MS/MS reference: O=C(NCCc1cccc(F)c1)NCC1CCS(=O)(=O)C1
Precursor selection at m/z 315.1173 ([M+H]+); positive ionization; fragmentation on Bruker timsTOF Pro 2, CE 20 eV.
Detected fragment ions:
<peaks>
123.0611	4 <C8H8F+>
133.0323	19 <C5H9O2S+>
140.0878	9 <C8H11FN+>
150.0589	100 <C5H12NO2S+>
152.0545	5
176.0372	4 <C6H10NO3S+>
315.1172	5 <C14H20FN2O3S+>
</peaks>
